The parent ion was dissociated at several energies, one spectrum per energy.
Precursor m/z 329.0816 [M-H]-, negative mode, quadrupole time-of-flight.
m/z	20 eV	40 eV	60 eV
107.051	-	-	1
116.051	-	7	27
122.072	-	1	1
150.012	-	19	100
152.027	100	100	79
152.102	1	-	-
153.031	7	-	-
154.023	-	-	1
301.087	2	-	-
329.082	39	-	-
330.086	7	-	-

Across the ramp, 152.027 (C8H7ClN-) is the base peak at the low end and 150.012 (C8H5ClN-) at the high end.
FRAGMENTS: 152.027 C8H7ClN-, 150.012 C8H5ClN-, 116.051 C8H6N-
FORMULA: C16H15ClN4O2
SMILES: CCc1ncc(NC(=O)C(=O)N2CCc3cc(Cl)ccc32)cn1
